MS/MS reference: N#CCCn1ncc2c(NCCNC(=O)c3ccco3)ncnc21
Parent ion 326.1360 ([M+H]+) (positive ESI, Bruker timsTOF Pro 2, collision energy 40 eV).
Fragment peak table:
95.0134:1000 C5H3O2+ / 138.0555:742 C7H8NO2+ / 215.1045:337 C10H11N6+ / 162.0780:205 C7H8N5+ / 174.0779:145 C8H8N5+ / 136.0625:99 C5H6N5+ / 189.0888:64 C8H9N6+ / 308.1266:61 C15H14N7O+
